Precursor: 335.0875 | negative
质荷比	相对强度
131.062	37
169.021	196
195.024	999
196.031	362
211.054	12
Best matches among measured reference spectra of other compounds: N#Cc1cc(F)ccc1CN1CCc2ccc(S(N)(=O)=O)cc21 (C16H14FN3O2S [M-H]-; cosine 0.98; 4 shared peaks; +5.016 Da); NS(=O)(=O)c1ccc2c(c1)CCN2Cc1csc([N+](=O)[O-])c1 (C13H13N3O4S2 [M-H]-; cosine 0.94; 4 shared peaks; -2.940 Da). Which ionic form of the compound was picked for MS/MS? [M-H]-. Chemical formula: C16H17FN2O3S. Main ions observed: 196.031 C8H8N2O2S-. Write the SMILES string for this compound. COc1ccc(CN2CCc3ccc(S(N)(=O)=O)cc32)cc1F. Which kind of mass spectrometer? Bruker timsTOF Pro 2. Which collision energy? 40 eV. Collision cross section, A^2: 184.8.
